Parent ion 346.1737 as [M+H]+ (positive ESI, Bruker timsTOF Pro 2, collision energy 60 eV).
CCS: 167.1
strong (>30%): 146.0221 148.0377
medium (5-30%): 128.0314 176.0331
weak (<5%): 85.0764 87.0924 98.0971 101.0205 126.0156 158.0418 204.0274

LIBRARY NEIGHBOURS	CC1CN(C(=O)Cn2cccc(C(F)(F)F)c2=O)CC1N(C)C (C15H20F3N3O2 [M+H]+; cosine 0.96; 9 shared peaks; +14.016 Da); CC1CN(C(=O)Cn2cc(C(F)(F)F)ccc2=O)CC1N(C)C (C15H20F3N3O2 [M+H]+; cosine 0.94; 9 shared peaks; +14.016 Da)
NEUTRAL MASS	345.1664
CANDIDATE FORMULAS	C16H22F3N3O2 (0.0 ppm), C11H28FN5O2S2 (-1.2 ppm), C9H19F4N9O (+4.5 ppm), C15H28N3O2PS (+7.1 ppm), C12H27NO10 (+8.5 ppm); 45 CHNOPSFCl formulas within 10 ppm
FORMULA	C16H22F3N3O2
FRAGMENTS	176.0331 C7H5F3NO+; 148.0377 C6H5F3N+; 146.0221 C6H3F3N+; 98.0971 C6H12N+
SMILES	CCC1CN(C(=O)Cn2cccc(C(F)(F)F)c2=O)CC1N(C)C
